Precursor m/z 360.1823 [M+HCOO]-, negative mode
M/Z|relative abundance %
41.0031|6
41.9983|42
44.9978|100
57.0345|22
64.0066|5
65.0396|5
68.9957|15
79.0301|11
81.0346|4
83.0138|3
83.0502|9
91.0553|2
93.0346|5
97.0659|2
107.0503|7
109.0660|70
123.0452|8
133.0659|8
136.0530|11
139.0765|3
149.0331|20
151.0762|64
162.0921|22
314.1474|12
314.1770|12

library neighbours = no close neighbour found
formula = C19H25NO3
fragments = 162.0921 C10H12NO-, 151.0762 C9H11O2-, 109.0660 C7H9O-, 57.0345 C3H5O-, 41.9983 CNO-
smiles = CCC(C(=O)NCCC(O)c1cc(C)oc1C)c1ccccc1
instrument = Orbitrap ID-X, MSn scans merged into one pseudo-MS2
collision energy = merged NCE 15/20/40/60
